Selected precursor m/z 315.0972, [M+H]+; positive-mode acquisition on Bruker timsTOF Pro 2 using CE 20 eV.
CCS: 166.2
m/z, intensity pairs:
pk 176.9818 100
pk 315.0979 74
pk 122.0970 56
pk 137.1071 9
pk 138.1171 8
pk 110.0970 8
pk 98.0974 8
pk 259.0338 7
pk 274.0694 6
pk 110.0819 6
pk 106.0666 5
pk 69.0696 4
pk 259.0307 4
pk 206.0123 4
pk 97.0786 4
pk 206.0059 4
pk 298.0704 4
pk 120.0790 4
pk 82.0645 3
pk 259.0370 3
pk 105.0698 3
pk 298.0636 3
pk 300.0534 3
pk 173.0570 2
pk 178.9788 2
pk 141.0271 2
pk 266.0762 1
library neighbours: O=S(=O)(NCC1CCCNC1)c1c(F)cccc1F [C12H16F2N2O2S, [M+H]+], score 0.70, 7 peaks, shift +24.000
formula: C14H16F2N2O2S
fragments: 176.9818 C6H3F2O2S+; 138.1171 C8H14N2+; 137.1071 C8H13N2+
smiles: CC(C1CC1)N(CCC#N)S(=O)(=O)c1cccc(F)c1F
